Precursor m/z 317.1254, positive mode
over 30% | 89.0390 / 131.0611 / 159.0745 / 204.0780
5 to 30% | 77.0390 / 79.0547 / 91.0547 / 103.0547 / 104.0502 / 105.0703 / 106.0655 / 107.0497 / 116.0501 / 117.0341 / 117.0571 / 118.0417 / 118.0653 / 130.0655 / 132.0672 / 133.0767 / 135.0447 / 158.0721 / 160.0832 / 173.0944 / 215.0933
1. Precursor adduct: [M+H]+
2. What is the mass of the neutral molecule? 316.1172
3. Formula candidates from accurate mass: C14H21ClN2O4 (-2.7 ppm), C15H16N4O4 (+3.1 ppm), C17H20ClF3 (-7.7 ppm); 51 CHNOPSFCl formulas within 10 ppm
4. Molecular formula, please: C15H16N4O4
5. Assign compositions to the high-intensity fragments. 117.0341 C8H5O+; 104.0502 C7H6N+; 91.0547 C7H7+; 89.0390 C7H5+; 77.0390 C6H5+
6. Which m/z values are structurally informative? 77.0390 = phenyl
7. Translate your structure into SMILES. c1(C)cc(C(=O)N2CCOCC2C(=O)O)ccc1-n1cncn1
8. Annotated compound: 4-[3-methyl-4-(1H-1,2,4-triazol-1-yl)benzoyl]morpholine-3-carboxylic acid
9. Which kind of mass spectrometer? Bruker timsTOF Pro 2
10. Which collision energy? 60 eV
11. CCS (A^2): 185.1
